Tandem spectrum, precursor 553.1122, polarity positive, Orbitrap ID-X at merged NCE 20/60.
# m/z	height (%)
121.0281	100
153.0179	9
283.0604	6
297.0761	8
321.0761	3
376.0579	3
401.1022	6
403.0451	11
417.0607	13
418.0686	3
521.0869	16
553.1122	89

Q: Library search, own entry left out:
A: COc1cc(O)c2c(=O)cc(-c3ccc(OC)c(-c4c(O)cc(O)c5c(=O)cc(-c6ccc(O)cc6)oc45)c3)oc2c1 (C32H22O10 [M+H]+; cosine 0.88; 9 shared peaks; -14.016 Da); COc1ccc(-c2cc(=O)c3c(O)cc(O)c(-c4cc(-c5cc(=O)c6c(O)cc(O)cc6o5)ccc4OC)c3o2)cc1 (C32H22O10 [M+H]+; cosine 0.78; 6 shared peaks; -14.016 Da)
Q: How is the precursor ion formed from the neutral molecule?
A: [M+H]+
Q: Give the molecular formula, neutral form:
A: C31H20O10
Q: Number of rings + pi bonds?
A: 22
Q: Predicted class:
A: Flavonoids
Q: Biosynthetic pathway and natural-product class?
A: Shikimates and Phenylpropanoids / Flavonoids
Q: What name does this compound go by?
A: Bilobetin
Q: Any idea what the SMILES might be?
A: COc1ccc(-c2cc(=O)c3c(O)cc(O)cc3o2)cc1-c1c(O)cc(O)c2c(=O)cc(-c3ccc(O)cc3)oc12
Q: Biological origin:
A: Ginkgo biloba, Taxus baccata, Selaginella willdenowii, Selaginella moellendorffii and others
